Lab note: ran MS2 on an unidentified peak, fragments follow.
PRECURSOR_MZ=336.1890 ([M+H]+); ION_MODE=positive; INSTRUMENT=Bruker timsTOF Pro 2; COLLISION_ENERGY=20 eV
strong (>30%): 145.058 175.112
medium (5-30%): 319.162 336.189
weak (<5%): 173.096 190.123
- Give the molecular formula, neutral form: C18H23F2N3O
- Report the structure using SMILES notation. COc1ccc2c(c1)CCCC2CNCc1cnn(CC(F)F)c1
- Compound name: {[1-(2,2-difluoroethyl)-1H-pyrazol-4-yl]methyl}[(6-methoxy-1,2,3,4-tetrahydronaphthalen-1-yl)methyl]amine
